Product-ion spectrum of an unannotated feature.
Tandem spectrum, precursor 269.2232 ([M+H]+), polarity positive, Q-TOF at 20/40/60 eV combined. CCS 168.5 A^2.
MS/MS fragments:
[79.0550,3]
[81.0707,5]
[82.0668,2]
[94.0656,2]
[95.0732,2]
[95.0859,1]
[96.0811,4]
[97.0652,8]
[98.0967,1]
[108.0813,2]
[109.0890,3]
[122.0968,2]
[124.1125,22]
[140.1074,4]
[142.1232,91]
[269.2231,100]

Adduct [M+H]+ -> M = 269.2232 - 1.0073 = 268.2159 Da
How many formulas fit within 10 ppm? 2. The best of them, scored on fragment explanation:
C15H28N2O2 +3.2 ppm, 94%
C8H25FN8O +8.9 ppm, 4%
Fragment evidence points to C15H28N2O2; deviation +3.2 ppm, 3 rings plus double bonds.
So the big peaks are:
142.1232 C8H16NO+, loss of C7H13NO
140.1074 C8H14NO+, loss of C7H15NO
124.1125 C8H14N+, loss of C7H15NO2
109.0890 C7H11N+, loss of C8H18NO2
97.0652 C6H9O+, loss of C9H20N2O
96.0811 C6H10N+, loss of C9H19NO2
81.0707 C6H9+, loss of C9H20N2O2
Observed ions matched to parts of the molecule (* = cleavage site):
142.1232 *CN1CCC(C(C)O)CC1
140.1074 *CC(=O)N1CCCCCC1
124.1125 *CN1CCC(C(*)C)CC1
109.0890 *C(C)C1CCN(*)CC1
Final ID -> CC(O)C1CCN(CC(=O)N2CCCCCC2)CC1 | C15H28N2O2
